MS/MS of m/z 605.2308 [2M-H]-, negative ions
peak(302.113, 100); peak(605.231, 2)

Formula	C13H16F3N3O2
Instrument	Bruker timsTOF Pro 2
Collision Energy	20 eV
Ccs	237.2
